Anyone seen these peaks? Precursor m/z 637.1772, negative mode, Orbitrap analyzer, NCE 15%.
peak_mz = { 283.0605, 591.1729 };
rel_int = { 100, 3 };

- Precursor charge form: [M+HCOO]-
- If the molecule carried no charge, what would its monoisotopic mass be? 592.1792
- Possible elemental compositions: C21H33Cl2F3N6O6 (-0.1 ppm), C28H32O14 (-0.4 ppm), C20H27F3N10O6S (+0.4 ppm), C24H37ClN4O7S2 (-0.4 ppm), C27H34Cl2F4N4S (-4.6 ppm); 417 CHNOPSFCl formulas within 5 ppm
- Chemical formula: C28H32O14
- What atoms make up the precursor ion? C29H33O16-
- Fragment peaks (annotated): 591.1729 C28H31O14-, 283.0605 C16H11O5-
- Chemotaxonomic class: Phenylpropanoids and polyketides > Flavonoids
- What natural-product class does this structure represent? Shikimates and Phenylpropanoids; Flavonoids
- Functional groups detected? phenol, alcohol, methoxy, glycoside, benzene ring
- Identify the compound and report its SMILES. COc1ccc(-c2cc(=O)c3c(O)cc(OC4OC(COC5OC(C)C(O)C(O)C5O)C(O)C(O)C4O)cc3o2)cc1
- Name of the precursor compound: Linarin
